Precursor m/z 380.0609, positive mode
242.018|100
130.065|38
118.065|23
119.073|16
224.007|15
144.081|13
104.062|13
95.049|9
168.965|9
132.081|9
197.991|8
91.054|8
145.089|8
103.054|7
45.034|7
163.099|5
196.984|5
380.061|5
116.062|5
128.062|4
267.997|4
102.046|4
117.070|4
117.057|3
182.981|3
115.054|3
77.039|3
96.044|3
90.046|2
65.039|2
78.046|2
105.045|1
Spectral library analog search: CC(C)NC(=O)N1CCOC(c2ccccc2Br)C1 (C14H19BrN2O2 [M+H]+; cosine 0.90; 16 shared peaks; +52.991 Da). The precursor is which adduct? [M+H]+. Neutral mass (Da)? 379.0532. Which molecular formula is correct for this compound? C16H18BrN3O3. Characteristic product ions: 91.054 = benzyl/tropylium. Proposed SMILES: Cc1cc(CNC(=O)N2CCOC(c3ccccc3Br)C2)on1. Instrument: Orbitrap ID-X, MSn scans merged into one pseudo-MS2. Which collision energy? NCE 20/30/40/60 merged.
